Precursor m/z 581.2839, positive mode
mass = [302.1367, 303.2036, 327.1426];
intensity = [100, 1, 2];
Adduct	[2M+Na]+
Formula	C15H21NO4
Fragments	302.1367 C15H21NNaO4+
Instrument	Bruker timsTOF Pro 2
Collision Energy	20 eV
Ccs	255.6
